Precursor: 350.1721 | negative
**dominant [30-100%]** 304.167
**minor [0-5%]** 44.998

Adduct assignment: [M+HCOO]-
Formula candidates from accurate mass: C16H23N3O3 (-0.1 ppm), C10H24N7O2P (+3.2 ppm), C11H23F4N3O2 (+4.1 ppm); 8 CHNOPSFCl formulas within 5 ppm
Neutral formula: C16H23N3O3
Assign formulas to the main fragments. 304.167 C16H22N3O3-
Proposed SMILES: O=C(NCCn1ccc(=O)[nH]c1=O)C1CC1C1CCCCC1
MS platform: Orbitrap ID-X
Energy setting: NCE 15
